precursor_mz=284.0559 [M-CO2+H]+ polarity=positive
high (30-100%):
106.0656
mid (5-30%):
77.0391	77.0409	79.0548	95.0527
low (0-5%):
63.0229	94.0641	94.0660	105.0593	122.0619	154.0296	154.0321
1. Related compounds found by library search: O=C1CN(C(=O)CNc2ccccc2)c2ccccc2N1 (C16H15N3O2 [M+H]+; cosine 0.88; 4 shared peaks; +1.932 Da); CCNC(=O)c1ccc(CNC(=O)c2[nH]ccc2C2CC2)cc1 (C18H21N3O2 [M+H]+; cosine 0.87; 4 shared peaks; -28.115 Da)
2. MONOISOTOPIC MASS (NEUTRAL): 327.0377
3. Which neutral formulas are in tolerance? C9H15ClFN5OS2 (-1.9 ppm), C14H11F2NO4S (+2.3 ppm), C11H7F2N5O5 (-9.4 ppm); 86 CHNOPSFCl formulas within 10 ppm
4. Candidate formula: C14H11F2NO4S
5. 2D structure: CN(c1ccc(C(=O)O)cc1)S(=O)(=O)c1cc(F)cc(F)c1
6. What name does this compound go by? 4-(N-methyl-3,5-difluorobenzenesulfonamido)benzoic acid
7. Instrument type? Bruker timsTOF Pro 2
8. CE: 60 eV
9. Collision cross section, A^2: 158.7
